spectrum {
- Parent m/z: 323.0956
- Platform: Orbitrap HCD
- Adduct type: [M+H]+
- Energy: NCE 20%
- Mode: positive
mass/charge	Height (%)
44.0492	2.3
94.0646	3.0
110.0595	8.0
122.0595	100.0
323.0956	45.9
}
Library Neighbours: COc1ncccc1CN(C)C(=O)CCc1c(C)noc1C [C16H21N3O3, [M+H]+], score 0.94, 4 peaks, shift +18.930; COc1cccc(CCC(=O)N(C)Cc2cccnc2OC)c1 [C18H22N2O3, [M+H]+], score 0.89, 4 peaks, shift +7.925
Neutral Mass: 322.0884
Candidate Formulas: C16H16ClFN2O2 (-0.3 ppm), C9H15F5N4OS (-1.1 ppm), C13H20Cl2F4 (+1.6 ppm), C19H15ClN2O (+3.2 ppm); 32 CHNOPSFCl formulas within 5 ppm
Formula: C16H16ClFN2O2
Fragments: 122.0595 C7H8NO+; 110.0595 C6H8NO+; 94.0646 C6H8N+
Smiles: COc1ncccc1CN(C)C(=O)Cc1c(F)cccc1Cl
Name: 2-(2-CHLORO-6-FLUOROPHENYL)-N-[(2-METHOXYPYRIDIN-3-YL)METHYL]-N-METHYLACETAMIDE
